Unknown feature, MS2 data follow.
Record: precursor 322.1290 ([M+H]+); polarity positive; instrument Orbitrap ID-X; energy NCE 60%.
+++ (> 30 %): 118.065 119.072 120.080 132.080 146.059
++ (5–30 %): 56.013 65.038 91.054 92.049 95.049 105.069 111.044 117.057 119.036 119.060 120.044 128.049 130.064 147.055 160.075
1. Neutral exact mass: 321.1226
2. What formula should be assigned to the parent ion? C17H16N5O2+
3. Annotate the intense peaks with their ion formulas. 132.080 C9H10N+; 120.080 C8H10N+; 119.072 C8H9N+
4. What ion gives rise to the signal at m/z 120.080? C8H10N+
5. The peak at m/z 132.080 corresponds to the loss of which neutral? C8H6N4O2
6. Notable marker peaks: 91.054 = benzyl/tropylium
7. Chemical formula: C17H15N5O2
8. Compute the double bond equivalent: 13
9. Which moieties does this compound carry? amide, benzene ring
10. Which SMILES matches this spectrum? O=C(Cn1nnn(-c2ccccc2)c1=O)N1CCc2ccccc21
